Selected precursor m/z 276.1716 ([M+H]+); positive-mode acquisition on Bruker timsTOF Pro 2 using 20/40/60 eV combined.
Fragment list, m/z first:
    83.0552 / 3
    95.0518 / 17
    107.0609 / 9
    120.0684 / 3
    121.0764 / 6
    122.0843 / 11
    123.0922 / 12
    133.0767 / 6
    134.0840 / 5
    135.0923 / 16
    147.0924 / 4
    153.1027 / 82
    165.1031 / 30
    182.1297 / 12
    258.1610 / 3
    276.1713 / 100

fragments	182.1297 C9H16N3O+, 165.1031 C9H13N2O+, 153.1027 C8H13N2O+, 135.0923 C8H11N2+, 123.0922 C7H11N2+, 122.0843 C7H10N2+, 121.0764 C7H9N2+, 107.0609 C6H7N2+
formula	C15H21N3O2
groups	amide; imidazole
smiles	Cn1ccnc1C1OCCC1CNC(=O)C=C1CCC1
